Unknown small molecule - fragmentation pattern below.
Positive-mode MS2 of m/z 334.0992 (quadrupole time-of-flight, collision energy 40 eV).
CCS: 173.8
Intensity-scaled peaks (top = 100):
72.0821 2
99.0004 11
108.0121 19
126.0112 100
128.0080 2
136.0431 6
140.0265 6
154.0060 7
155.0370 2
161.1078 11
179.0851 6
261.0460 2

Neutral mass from [M+H]+: 334.0992 - 1.0073 = 333.0919 Da.
Formula: C13H20ClN3O3S, +1.6 ppm, RDBE 5 (one of 76 candidates at 10 ppm).
So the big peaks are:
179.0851 C6H15N2O2S+, loss of C7H6ClNO
161.1078 C10H13N2+, loss of C3H8ClNO3S
154.0060 C7H5ClNO+, loss of C6H16N2O2S
140.0265 C7H7ClN+, loss of C6H14N2O3S
136.0431 C4H10NO2S+, loss of C9H11ClN2O
126.0112 C6H5ClN+, loss of C7H16N2O3S
108.0121 C2H6NO2S+, loss of C11H15ClN2O
Which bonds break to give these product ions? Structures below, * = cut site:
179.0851 *CN(CCC)S(=O)(=O)N(C)C
154.0060 *C(=O)Nc1ccc(Cl)cc1
136.0431 *CN(CCC)S(*)(=O)=O
126.0112 *Nc1ccc(Cl)cc1
We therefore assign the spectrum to CCCN(CC(=O)Nc1ccc(Cl)cc1)S(=O)(=O)N(C)C, a compound of formula C13H20ClN3O3S.
